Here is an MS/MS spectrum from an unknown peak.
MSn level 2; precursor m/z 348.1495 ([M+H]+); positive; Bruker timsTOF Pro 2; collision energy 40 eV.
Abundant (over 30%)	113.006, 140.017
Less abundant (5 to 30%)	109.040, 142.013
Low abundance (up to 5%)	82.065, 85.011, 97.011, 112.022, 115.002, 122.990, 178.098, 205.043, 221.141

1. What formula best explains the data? C16H21N5O2S
2. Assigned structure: Cn1cc(C(=O)NC2CCN(Cc3cc(C(N)=O)cs3)CC2)cn1
